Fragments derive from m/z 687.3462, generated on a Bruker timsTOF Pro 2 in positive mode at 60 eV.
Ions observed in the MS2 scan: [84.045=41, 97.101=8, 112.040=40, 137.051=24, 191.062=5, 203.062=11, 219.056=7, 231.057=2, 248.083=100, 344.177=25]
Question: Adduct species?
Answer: [2M+H]+
Question: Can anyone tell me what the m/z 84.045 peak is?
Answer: C4H6NO+
Question: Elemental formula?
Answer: C19H22FN3O2
Question: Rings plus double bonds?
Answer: 10
Question: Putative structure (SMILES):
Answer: O=C1CC(c2nc(-c3ccc(F)cc3)no2)CN1C1CCCCCC1
Question: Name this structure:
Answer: 1-cycloheptyl-4-[3-(4-fluorophenyl)-1,2,4-oxadiazol-5-yl]pyrrolidin-2-one
